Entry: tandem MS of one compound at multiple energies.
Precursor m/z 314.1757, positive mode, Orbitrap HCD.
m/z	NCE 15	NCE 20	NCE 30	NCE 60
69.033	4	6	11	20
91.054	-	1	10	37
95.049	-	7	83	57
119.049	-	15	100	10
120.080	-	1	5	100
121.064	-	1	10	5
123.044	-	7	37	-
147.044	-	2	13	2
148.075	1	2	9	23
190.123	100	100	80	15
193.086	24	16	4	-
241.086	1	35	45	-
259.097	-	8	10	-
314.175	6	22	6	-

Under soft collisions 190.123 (C12H16NO+) leads; under hard collisions 120.080 (C8H10N+) leads.
Ionized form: [M+H]+
What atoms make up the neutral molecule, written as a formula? C19H23NO3
Tentative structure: COc1ccccc1OCCCC(=O)Nc1ccc(C)c(C)c1
What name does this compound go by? N-(3,4-dimethylphenyl)-4-(2-methoxyphenoxy)butanamide
